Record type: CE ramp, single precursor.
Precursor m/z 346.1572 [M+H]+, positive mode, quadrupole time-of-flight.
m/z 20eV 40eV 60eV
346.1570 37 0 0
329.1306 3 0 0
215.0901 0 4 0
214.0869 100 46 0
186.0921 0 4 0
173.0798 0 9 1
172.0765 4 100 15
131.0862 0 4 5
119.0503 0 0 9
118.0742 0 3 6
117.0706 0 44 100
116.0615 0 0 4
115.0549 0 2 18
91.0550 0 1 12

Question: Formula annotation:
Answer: C18H20FN3O3
Question: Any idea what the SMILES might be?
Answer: Cc1ccc(-c2cnc(CCC(=O)N3CC(F)CC3C(N)=O)o2)cc1
Question: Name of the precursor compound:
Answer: (2S,4R)-4-fluoro-1-{3-[5-(4-methylphenyl)-1,3-oxazol-2-yl]propanoyl}pyrrolidine-2-carboxamide
